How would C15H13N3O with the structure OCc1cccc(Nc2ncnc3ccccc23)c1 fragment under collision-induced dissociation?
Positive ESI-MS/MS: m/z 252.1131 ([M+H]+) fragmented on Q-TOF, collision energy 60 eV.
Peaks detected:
77.0395 100 C6H5+
89.0394 53 C7H5+
156.0563 50
102.0344 46 C7H4N+
129.0455 43 C8H5N2+
220.0867 38 C14H10N3+
232.0883 31
205.0770 18 C14H9N2+
206.0822 13
151.0545 13
219.0803 12 C14H9N3+
118.0529 11
104.0500 11 C7H6N+
103.0430 11 C7H5N+
203.0610 11 C14H7N2+
190.0648 9
166.0667 9
167.0718 8
